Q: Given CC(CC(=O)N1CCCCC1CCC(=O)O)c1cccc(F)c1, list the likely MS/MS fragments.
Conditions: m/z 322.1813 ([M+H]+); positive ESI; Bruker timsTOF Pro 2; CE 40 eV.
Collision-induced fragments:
mz,intensity,formula
103.0550,7,
109.0454,6,C7H6F+
122.0974,3,
123.0611,31,C8H8F+
140.1078,100,C8H14NO+
158.1185,16,C8H16NO2+
